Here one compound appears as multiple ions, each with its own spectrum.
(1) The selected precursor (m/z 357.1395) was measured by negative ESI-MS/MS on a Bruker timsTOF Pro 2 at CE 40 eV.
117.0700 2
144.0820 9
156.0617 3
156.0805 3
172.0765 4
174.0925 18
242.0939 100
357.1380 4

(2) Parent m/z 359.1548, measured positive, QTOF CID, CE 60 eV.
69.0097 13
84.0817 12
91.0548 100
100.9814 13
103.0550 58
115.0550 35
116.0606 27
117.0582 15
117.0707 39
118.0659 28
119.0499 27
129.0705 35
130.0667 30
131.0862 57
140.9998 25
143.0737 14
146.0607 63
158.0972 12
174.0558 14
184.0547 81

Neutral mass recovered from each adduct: 358.1468 from 357.1395 as [M-H]-, 358.1475 from 359.1548 as [M+H]+.
1. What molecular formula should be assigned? C18H22N4O2S
2. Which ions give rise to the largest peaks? from the [M+H]+ precursor, 184.0547 C7H10N3OS+; 146.0607 C9H8NO+; 131.0862 C10H11+; 103.0550 C8H7+; 91.0548 C7H7+
3. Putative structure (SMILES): CCCCc1nnc(NC(=O)N2CCC3(C2)OCc2ccccc23)s1
